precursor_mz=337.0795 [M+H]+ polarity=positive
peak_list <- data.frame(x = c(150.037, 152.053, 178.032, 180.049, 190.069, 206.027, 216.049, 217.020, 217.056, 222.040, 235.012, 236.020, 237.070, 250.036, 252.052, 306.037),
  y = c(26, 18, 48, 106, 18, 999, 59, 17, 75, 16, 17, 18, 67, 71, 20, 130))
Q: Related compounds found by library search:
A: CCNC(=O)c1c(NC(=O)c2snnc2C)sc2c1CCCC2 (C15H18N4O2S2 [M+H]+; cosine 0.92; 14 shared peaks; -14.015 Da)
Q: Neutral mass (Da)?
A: 336.0715
Q: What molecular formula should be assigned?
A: C14H16N4O2S2
Q: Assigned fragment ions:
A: 306.037 C13H12N3O2S2+; 237.070 C11H13N2O2S+; 206.027 C10H8NO2S+; 180.049 C9H10NOS+; 178.032 C9H8NOS+
Q: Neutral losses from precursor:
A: CH5N (methylamine) to 306.037
Q: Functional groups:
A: amide, thiophene
Q: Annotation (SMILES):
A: CNC(=O)c1c(NC(=O)c2snnc2C)sc2c1CCCC2
Q: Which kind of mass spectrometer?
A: Bruker timsTOF Pro 2
Q: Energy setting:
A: 40 eV
Q: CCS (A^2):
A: 180.1
